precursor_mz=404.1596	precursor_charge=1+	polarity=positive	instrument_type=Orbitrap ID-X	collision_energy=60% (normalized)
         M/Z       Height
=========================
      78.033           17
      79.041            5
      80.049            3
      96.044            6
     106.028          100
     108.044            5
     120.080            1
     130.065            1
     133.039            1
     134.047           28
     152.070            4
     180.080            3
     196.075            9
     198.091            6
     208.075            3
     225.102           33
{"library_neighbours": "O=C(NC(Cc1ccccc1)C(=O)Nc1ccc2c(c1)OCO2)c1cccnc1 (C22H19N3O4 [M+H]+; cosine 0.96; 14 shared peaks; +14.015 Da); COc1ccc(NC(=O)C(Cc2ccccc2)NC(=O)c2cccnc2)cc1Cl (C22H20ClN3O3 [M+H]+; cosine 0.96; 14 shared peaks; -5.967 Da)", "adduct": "[M+H]+", "formula": "C23H21N3O4", "fragments": "225.102 C14H13N2O+, 152.070 C8H10NO2+, 134.047 C7H6N2O+, 108.044 C6H6NO+, 106.028 C6H4NO+, 96.044 C5H6NO+, 79.041 C5H5N+, 78.033 C5H4N+", "rdbe": "15", "groups": "amide, benzene ring, pyridine", "smiles": "c12ccc(NC(=O)C(Cc3ccccc3)NC(=O)c3cccnc3)cc1OCCO2"}
